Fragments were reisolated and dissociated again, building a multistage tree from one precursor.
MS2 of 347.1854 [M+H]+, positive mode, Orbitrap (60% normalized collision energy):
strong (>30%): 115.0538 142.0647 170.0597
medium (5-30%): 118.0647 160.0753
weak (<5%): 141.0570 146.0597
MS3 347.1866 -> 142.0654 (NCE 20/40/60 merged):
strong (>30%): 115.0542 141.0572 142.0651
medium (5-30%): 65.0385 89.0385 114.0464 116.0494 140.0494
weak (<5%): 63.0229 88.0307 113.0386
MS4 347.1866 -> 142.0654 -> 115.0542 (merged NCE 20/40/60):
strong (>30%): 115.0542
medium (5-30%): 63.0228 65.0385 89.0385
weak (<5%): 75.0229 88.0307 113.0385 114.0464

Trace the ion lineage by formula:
C21H23N4O+ -(C11H15N3O)-> C10H8N+ -(CHN)-> C9H7+
What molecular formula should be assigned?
C21H22N4O
Identify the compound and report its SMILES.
C12CCC(CC(n3cccn3)C1)N2C(=O)c1ccc(-n2cccc2)cc1
